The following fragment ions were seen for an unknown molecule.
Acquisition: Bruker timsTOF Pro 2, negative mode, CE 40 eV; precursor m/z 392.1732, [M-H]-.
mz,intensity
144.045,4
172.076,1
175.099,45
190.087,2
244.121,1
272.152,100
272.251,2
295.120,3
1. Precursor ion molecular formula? C21H22N5O3-
2. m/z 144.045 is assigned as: C9H6NO-
3. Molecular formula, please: C21H23N5O3
4. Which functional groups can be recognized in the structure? amide, phenol, benzene ring, pyridine, pyrrolidine
5. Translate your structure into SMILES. CC(C)c1nnc2ccc(NC(=O)C3CCCN3C(=O)c3ccccc3O)cn12
